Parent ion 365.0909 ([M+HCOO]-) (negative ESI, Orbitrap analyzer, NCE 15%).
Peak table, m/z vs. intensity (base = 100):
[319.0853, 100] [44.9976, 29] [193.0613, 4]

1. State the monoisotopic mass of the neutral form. 320.0928
2. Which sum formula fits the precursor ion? C17H18ClN2O5-
3. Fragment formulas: 319.0853 C16H16ClN2O3-, 193.0613 C9H9N2O3-
4. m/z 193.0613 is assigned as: C9H9N2O3-
5. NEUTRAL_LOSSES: CH2O2 (formic acid from the adduct) to 319.0853
6. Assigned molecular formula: C16H17ClN2O3
7. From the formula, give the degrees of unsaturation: 9
8. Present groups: amide, benzene ring, furan, aryl chloride
9. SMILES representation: C(=O)(NCCCNC(=O)Cc1ccc(Cl)cc1)c1ccco1
10. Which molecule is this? N-(3-{[(4-chlorophenyl)acetyl]amino}propyl)furan-2-carboxamide
